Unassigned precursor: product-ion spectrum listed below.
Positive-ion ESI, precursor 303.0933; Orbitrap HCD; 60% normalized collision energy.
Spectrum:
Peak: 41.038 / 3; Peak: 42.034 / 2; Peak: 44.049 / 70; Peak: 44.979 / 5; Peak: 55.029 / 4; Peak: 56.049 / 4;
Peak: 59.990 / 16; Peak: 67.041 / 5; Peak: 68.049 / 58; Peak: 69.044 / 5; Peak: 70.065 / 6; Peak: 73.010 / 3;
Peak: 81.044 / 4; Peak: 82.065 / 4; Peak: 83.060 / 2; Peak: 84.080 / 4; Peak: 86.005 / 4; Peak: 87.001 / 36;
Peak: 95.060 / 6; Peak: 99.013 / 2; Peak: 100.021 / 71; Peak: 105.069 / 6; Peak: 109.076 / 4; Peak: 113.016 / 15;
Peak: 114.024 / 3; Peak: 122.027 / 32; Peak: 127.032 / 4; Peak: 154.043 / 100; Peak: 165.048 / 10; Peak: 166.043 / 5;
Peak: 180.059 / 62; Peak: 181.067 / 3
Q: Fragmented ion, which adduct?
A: [M+H]+
Q: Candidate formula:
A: C11H18N4O2S2
Q: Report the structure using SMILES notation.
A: CN(CC1CN(c2nc(C3CC3)ns2)C1)S(C)(=O)=O
